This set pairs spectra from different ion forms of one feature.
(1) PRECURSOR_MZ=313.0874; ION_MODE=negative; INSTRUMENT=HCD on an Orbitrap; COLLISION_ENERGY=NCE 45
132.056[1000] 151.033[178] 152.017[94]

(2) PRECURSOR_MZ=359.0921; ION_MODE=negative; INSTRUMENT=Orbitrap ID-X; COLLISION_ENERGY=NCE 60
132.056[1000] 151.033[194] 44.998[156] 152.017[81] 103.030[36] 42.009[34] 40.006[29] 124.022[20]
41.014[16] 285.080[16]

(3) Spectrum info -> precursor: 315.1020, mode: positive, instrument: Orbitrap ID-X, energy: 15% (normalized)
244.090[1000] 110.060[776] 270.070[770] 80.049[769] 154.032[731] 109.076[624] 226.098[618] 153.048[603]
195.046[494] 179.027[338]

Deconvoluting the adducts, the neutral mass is 314.0947 from 313.0874 as [M-H]-; 314.0939 from 359.0921 as [M+HCOO]-; 314.0947 from 315.1020 as [M+H]+.
1. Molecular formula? C14H14N6OS
2. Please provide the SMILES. Cc1sc(-n2cnnn2)c(C(=O)NCc2ccccn2)c1C
